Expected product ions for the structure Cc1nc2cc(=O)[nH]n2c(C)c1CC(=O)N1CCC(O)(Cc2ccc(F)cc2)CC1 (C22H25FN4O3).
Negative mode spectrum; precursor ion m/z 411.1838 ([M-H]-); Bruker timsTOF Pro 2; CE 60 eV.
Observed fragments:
176.083 100
109.047 22
147.056 15
174.067 14
202.062 13
120.046 6
175.075 6
187.051 5
148.089 5
159.056 5
121.078 4
121.076 4
96.047 4
148.085 4
188.081 3
231.088 2
98.037 2
